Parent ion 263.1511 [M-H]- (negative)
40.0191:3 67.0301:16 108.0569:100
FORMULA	C13H20N4O2
PRECURSOR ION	C13H19N4O2-
FRAGMENTS	108.0569 C5H6N3-, 67.0301 C3H3N2-
SMILES	Cc1nccc(NC(=O)NC(C)C2CCOCC2)n1
INSTRUMENT	Orbitrap ID-X
COLLISION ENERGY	NCE 60%
